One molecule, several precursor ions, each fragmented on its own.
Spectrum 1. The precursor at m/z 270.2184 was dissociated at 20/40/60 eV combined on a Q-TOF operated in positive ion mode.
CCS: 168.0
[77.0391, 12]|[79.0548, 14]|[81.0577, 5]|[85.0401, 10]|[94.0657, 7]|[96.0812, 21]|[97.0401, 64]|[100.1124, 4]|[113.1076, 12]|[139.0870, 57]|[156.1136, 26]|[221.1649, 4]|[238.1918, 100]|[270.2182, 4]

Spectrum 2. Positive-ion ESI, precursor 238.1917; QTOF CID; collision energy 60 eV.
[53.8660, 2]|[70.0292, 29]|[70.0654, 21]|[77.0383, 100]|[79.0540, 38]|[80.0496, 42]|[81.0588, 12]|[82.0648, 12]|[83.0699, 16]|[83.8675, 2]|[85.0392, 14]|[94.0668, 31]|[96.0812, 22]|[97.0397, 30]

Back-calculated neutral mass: 269.2111 from 270.2184 as [M+H]+, 269.2106 from 238.1917 as [M+H-CH3OH]+.
- Anyone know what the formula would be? C14H27N3O2
- Main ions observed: from the [M+H-CH3OH]+ precursor, 97.0397 C4H5N2O+, 94.0668 C6H8N+, 80.0496 C5H6N+, 79.0540 C6H7+, 77.0383 C6H5+
- Structure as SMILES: CCC(CC)(CNC(=O)N1CC2CCC2(N)C1)OC
